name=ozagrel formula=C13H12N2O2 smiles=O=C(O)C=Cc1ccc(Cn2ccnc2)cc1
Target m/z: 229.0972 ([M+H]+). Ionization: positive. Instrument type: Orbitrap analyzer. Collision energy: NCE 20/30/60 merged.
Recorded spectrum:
55.018 (I=42); 68.997 (I=50); 91.054 (I=65); 105.070 (I=66); 115.054 (I=628); 133.065 (I=39); 161.060 (I=1000); 229.098 (I=166)
